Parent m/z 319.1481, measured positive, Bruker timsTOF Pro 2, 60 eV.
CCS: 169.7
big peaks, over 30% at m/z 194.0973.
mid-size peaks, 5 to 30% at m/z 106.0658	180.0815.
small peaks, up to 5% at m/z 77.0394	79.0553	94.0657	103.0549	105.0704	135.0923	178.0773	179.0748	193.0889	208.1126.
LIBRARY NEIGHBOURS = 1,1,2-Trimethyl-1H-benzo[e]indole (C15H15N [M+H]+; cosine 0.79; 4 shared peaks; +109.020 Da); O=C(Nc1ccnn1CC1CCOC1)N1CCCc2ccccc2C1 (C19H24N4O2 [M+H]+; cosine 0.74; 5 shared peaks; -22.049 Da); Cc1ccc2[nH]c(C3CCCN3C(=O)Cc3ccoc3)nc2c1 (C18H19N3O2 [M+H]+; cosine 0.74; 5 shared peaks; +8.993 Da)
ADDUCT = [M+H]+
NEUTRAL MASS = 318.1402
FORMULA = C17H22N2O2S
SMILES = Cc1ccc(S(=O)(=O)Nc2ccccc2CN(C)C)c(C)c1
